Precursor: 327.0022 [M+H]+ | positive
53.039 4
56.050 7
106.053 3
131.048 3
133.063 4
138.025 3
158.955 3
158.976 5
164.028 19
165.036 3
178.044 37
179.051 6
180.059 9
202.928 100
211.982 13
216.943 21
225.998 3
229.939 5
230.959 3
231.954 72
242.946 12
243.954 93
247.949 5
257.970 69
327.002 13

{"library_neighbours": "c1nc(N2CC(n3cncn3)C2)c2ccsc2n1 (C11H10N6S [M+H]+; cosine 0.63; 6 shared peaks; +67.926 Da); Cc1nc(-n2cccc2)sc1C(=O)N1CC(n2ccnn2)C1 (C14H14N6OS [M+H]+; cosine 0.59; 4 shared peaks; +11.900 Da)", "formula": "C10H11BrN6S", "precursor_ion": "C10H12BrN6S+", "fragments": "257.970 C8H9BrN3S+, 243.954 C7H7BrN3S+, 231.954 C6H7BrN3S+, 216.943 C6H6BrN2S+, 211.982 C7H7BrN3+, 202.928 C5H4BrN2S+, 178.044 C8H8N3S+, 164.028 C7H6N3S+", "smiles": "CSc1ncc(Br)c(N2CC(n3nccn3)C2)n1", "instrument": "Orbitrap ID-X", "collision_energy": "45% (normalized)"}
